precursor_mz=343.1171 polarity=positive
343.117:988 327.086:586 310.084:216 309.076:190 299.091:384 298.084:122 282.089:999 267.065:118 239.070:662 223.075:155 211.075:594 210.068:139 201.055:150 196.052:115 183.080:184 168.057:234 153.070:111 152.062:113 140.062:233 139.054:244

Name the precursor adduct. [M+H]+
Proposed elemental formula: C19H18O6
Main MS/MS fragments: 327.086 C18H15O6+; 299.091 C17H15O5+; 282.089 C17H14O4+
Biosynthetic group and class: Shikimates and Phenylpropanoids > Flavonoids > Flavonols
Best-matching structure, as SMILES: COc1ccc(-c2oc3cc(OC)cc(OC)c3c(=O)c2OC)cc1
What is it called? Tetramethylkaempferol
Organisms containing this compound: Kaempferia parviflora
MS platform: Orbitrap ID-X, MSn scans merged into one pseudo-MS2
Collision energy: NCE 20/40/45/60 merged
